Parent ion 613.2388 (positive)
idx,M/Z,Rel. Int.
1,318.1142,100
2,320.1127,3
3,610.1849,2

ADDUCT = [2M+Na]+
FORMULA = C15H21NO3S
INSTRUMENT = Bruker timsTOF Pro 2
COLLISION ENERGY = 20 eV
CCS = 236.0
